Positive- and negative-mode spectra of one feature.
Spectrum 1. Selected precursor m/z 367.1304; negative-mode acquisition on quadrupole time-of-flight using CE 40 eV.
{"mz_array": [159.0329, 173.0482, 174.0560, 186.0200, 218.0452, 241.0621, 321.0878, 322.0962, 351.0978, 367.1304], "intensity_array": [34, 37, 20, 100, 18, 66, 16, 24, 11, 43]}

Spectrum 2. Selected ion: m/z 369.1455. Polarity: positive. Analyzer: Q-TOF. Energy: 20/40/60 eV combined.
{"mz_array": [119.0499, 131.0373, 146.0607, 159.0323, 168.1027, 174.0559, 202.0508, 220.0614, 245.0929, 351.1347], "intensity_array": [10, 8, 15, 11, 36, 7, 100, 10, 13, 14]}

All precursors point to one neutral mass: 368.1377 from 367.1304 as [M-H]-, 368.1382 from 369.1455 as [M+H]+.
{"formula": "C20H20N2O5", "fragments": "from the [M-H]- precursor, 322.0962 C18H14N2O4-; 241.0621 C13H9N2O3-; 186.0200 C10H4NO3-; 173.0482 C10H7NO2-; 159.0329 C9H5NO2-", "smiles": "COc1ccc2c(O)c(C(=O)N3CCOC(c4ccc(C)o4)C3)cnc2c1", "name": "7-methoxy-3-[2-(5-methylfuran-2-yl)morpholine-4-carbonyl]quinolin-4-ol"}
